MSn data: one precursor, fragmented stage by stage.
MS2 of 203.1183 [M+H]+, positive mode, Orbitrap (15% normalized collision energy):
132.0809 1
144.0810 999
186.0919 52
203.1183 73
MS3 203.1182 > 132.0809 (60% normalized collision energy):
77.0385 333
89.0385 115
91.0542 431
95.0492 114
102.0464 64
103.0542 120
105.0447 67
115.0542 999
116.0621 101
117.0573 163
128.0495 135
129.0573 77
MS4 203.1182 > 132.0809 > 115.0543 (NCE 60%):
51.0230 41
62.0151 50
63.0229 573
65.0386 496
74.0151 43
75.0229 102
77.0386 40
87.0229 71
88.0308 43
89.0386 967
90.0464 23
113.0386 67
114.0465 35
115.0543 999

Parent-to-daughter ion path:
C12H15N2O+ -(C3H5NO)-> C9H10N+ -(H3N)-> C9H7+
Q: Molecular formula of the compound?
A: C12H14N2O
Q: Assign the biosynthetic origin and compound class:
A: Alkaloids > Tryptophan alkaloids
Q: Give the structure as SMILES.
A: O=C(C)NCCc1c[nH]c2ccccc12
Q: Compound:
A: N-Acetyltryptamine
Q: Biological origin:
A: Streptomyces xanthophaeus, Streptomyces djakartensis
